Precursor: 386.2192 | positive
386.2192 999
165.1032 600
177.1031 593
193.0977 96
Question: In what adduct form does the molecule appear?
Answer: [M+H]+
Question: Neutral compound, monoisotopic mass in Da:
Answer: 385.2114
Question: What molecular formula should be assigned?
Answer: C20H27N5O3
Question: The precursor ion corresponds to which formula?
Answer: C20H28N5O3+
Question: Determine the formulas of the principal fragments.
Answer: 193.0977 C10H13N2O2+; 177.1031 C10H13N2O+; 165.1032 C9H13N2O+
Question: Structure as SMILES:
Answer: CC1Cc2c(nn(C)c2C(=O)NCc2cccnc2N2CCOCC2)C(C)O1
Question: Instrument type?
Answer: Bruker timsTOF Pro 2
Question: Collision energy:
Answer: 20 eV
Question: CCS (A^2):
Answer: 202.5
